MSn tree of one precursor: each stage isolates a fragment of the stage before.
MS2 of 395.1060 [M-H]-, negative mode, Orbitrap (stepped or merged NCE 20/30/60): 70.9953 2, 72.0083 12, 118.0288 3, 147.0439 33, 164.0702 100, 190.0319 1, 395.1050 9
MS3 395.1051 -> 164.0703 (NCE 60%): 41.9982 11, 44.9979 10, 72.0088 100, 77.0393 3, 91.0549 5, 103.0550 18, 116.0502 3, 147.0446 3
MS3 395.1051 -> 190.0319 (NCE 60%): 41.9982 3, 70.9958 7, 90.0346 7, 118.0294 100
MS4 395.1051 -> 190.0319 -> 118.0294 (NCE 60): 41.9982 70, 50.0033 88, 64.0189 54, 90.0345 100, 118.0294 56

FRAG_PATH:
C21H19N2O4S- -(C11H11NO3)-> C10H8NOS-
Which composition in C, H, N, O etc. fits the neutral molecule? C21H20N2O4S. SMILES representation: COc1ccccc1-c1nc(CC(=O)NC(Cc2ccccc2)C(=O)O)cs1.
